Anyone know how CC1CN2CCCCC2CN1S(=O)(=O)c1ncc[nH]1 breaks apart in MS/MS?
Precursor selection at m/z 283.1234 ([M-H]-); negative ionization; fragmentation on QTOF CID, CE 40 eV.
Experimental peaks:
5 to 30%: m/z 66.022
over 30%: m/z 82.017	129.985	283.124
